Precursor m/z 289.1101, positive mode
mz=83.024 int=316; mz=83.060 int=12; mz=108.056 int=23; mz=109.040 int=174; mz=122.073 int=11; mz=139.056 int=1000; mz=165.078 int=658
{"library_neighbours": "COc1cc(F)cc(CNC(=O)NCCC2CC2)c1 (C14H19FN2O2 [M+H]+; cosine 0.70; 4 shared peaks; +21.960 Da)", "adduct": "[M+H]+", "neutral_mass": "288.1023", "formula": "C14H13FN4O2", "fragments": "139.056 C8H8FO+; 83.024 C3H3N2O+", "smiles": "COC(c1ccc(F)cc1)c1noc(-c2ccnn2C)n1", "name": "3-[(4-fluorophenyl)(methoxy)methyl]-5-(1-methyl-1H-pyrazol-5-yl)-1,2,4-oxadiazole", "instrument": "Bruker timsTOF Pro 2", "collision_energy": "20 eV", "ccs": "172.2"}
